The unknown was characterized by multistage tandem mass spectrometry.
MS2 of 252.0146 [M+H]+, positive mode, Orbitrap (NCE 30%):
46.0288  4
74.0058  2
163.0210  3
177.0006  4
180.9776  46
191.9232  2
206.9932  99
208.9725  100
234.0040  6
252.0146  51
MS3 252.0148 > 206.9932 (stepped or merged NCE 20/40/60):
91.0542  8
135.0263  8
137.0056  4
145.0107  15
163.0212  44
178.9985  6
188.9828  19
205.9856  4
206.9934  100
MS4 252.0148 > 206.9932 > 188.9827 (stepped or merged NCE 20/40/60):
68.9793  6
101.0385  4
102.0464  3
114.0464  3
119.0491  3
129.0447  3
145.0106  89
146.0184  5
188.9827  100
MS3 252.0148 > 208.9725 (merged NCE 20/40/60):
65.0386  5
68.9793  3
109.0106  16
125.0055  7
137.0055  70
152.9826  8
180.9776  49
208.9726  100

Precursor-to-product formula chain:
C11H10NO2S2+ -(CH3NO)-> C10H7OS2+ -(H2O)-> C10H5S2+
C11H10NO2S2+ -(C2H5N)-> C9H5O2S2+
State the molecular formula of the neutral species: C11H9NO2S2. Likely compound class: Benzothiophenes / 1-benzothiophenes. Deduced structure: O=C1NCCSc2c1sc1ccc(O)cc21. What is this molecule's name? kb NB 142-70.
